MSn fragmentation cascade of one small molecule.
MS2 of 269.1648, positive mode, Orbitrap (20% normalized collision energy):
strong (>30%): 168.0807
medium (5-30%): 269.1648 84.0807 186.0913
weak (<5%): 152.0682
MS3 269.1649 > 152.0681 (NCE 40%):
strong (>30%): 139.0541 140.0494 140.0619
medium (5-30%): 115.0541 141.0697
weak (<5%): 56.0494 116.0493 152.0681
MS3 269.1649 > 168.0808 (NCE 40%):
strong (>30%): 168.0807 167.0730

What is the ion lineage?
C17H21N2O+ -(C5H11NO)-> C12H10N+
Adduct: [M+H]+
Formula: C17H20N2O
Smiles: c1ccc(C(OC2CCNCC2)c2ccccn2)cc1
Name: 2-(Phenyl(piperidin-4-yloxy)methyl)pyridine
